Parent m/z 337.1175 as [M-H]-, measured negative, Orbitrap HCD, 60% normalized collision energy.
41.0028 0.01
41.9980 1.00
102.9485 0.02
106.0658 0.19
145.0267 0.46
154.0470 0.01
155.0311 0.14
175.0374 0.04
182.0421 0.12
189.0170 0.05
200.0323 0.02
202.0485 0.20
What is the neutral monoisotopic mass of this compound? 338.1242. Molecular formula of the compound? C17H17F3N2O2. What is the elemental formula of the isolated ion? C17H16F3N2O2-. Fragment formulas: 202.0485 C9H7F3NO-; 145.0267 C7H4F3-; 41.9980 CNO-. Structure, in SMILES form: Cc1ccc(NC(=O)NCC(O)c2ccc(C(F)(F)F)cc2)cc1.
